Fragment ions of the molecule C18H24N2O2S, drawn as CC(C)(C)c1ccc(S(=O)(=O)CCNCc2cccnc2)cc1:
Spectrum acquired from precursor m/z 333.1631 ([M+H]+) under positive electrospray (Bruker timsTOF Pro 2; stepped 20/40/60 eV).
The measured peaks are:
**strong (over 30%)** 92.050; 94.065; 333.164
**medium (5 to 30%)** 65.039
**weak (up to 5%)** 79.042; 80.049; 106.066; 107.061; 107.072; 135.092
CCS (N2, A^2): 186.6
